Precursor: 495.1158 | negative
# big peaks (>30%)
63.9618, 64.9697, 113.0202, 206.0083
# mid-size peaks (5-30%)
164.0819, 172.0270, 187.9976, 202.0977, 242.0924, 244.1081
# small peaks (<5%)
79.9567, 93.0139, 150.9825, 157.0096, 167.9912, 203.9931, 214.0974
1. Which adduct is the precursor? [M+HCOO]-
2. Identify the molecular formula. C20H20F2N4O4S
3. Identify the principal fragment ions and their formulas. 244.1081 C13H14N3O2-, 242.0924 C13H12N3O2-, 202.0977 C11H12N3O-, 64.9697 HO2S-, 63.9618 O2S-
4. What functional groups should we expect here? amide; sulfonamide; benzene ring; pyrrolidine; furan; pyrazole; aryl fluoride
5. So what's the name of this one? N-[(2,5-DIFLUOROPHENYL)METHYL]-2-METHYL-5-[4-(PYRROLIDINE-1-CARBONYL)-1H-PYRAZOL-5-YL]FURAN-3-SULFONAMIDE
6. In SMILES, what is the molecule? Cc1oc(-c2[nH]ncc2C(=O)N2CCCC2)cc1S(=O)(=O)NCc1cc(F)ccc1F
7. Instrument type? Orbitrap ID-X
8. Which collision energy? NCE 60%
